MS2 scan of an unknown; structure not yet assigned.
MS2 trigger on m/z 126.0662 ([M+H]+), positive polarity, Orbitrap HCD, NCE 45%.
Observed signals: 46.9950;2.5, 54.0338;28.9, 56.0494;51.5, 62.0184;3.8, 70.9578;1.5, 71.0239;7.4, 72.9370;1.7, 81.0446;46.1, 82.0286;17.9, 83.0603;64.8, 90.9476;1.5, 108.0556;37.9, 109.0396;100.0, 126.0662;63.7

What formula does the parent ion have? C5H8N3O+. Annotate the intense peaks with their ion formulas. 109.0396 C5H5N2O+; 108.0556 C5H6N3+; 83.0603 C4H7N2+; 81.0446 C4H5N2+. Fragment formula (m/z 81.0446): C4H5N2+. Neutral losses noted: H3N (ammonia) to 109.0396, H2O (water) to 108.0556. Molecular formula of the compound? C5H7N3O. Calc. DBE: 4. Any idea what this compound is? 5-Methylcytosine. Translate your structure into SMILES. Cc1cnc(=O)[nH]c1N. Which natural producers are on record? Luffa aegyptiaca, Luffa acutangula, Coccinia grandis, Caenorhabditis elegans, among others.
